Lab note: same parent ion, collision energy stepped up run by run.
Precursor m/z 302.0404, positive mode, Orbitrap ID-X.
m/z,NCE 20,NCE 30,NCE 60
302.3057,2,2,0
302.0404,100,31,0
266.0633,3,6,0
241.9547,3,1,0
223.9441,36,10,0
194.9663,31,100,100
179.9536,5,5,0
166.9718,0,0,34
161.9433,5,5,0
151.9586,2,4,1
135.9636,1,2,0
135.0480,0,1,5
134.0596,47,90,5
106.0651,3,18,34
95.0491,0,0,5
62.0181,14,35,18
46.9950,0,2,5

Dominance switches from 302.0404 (C16H13ClNOS+) to 194.9663 (C9H4ClOS+) across the collision energy range.
Question: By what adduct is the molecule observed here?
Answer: [M+H]+
Question: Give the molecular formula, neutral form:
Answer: C16H12ClNOS
Question: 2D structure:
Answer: C(=O)(c1sc2ccccc2c1Cl)N(C)c1ccccc1
